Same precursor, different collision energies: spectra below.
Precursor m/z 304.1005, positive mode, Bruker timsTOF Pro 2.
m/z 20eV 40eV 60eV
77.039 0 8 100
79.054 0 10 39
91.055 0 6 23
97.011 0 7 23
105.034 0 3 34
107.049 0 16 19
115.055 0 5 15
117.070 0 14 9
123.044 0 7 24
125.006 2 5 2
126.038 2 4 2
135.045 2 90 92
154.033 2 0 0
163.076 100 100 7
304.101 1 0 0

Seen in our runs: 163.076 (C10H11O2+) tops the low-energy scan, 77.039 (C6H5+) tops the high-energy scan.
1. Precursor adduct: [M+H]+
2. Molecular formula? C16H17NO3S
3. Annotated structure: C(C(=O)NCc1cccc2c1OCCCO2)c1cccs1
